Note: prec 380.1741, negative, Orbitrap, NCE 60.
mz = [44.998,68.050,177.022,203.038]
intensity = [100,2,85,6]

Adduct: [M+HCOO]-
Neutral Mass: 335.1764
Formula: C18H26ClN3O
Class: Aminoquinolines and derivatives
Smiles: CCN(CCO)CCCC(C)Nc1ccnc2cc(Cl)ccc12
Name: Hydroxychloroquine
